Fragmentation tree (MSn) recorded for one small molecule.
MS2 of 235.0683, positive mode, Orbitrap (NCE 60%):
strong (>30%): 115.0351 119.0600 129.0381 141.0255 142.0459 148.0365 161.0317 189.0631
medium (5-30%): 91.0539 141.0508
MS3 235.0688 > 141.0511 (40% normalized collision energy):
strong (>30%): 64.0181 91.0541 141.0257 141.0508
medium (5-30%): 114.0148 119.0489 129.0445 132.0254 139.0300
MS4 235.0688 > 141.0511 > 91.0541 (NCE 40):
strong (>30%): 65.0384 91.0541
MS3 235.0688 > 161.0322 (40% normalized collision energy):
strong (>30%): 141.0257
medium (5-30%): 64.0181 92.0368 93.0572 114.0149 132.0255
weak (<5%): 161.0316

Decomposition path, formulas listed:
C9H10F3N2O2+ -(C3H6O2)-> C6H4F3N2+
- Which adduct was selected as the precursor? [M+H]+
- Deduce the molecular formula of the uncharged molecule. C9H9F3N2O2
- Tentative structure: C(F)(F)(F)c1nn(CC(=O)O)c2c1CCC2
